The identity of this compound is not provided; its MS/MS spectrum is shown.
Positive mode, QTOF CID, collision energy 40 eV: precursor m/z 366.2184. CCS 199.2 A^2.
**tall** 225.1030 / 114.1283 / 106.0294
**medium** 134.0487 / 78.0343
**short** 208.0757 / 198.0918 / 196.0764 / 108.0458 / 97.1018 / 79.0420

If [M+H]+ is correct, the neutral compound is 366.2184 - 1.0073 = 365.2111 Da.
Taking C22H27N3O2 from the 34 candidates at 10 ppm (+2.2 ppm error, RDBE 11).
Which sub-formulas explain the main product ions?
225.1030 C14H13N2O+, loss of C8H15NO
134.0487 C7H6N2O+, loss of C15H22NO
114.1283 C7H16N+, loss of C15H12N2O2
106.0294 C6H4NO+, loss of C16H24N2O
78.0343 C5H4N+, loss of C17H24N2O2
Possible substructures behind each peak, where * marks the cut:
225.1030 *C(Cc1ccccc1)NC(=O)c1cccnc1
134.0487 *C(*)NC(=O)c1cccnc1
114.1283 *N1CCCCCCC1
106.0294 *C(=O)c1cccnc1
This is N-[1-(azocan-1-yl)-1-oxo-3-phenylpropan-2-yl]pyridine-3-carboxamide (C22H27N3O2): O=C(NC(Cc1ccccc1)C(=O)N1CCCCCCC1)c1cccnc1
